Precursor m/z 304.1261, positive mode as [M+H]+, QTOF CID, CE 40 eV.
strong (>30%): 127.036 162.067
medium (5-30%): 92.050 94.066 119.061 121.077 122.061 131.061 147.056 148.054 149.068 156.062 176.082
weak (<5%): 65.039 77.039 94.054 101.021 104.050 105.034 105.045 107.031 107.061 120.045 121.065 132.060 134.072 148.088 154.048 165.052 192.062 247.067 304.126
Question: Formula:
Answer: C16H15F2N3O
Question: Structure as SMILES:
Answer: CN(Cc1ccc(F)c(F)c1)C(=O)c1cncnc1C1CC1
